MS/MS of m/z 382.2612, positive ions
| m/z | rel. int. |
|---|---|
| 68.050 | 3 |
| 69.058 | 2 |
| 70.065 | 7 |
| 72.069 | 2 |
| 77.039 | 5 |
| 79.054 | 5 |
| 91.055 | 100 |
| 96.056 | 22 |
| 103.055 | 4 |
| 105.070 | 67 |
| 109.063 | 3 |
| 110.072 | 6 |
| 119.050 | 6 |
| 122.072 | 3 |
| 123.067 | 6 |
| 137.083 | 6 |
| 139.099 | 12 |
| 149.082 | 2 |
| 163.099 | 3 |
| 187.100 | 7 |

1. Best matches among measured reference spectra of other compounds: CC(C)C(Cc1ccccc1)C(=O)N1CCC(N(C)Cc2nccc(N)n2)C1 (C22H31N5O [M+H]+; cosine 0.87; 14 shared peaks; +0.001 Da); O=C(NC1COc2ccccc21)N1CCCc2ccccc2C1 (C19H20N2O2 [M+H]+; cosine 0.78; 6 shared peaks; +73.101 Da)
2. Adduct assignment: [M+H]+
3. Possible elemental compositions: C20H36N3O2P (-1.5 ppm), C22H31N5O (+2.8 ppm), C19H37F2NO2S (+6.9 ppm), C16H36ClN5O3 (+8.5 ppm), C16H36FN5O2S (-9.1 ppm); 24 CHNOPSFCl formulas within 10 ppm
4. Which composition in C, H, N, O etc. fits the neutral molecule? C22H31N5O
5. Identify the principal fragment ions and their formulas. 139.099 C6H11N4+, 137.083 C6H9N4+, 123.067 C5H7N4+, 119.050 C8H7O+, 110.072 C5H8N3+, 96.056 C4H6N3+, 91.055 C7H7+, 70.065 C4H8N+
6. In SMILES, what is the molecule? C1C(N(C)Cc2nccc(N)n2)CCN1C(=O)C(c1ccccc1)C(C)CC
7. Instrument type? Bruker timsTOF Pro 2
8. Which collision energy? 60 eV
9. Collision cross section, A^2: 191.3
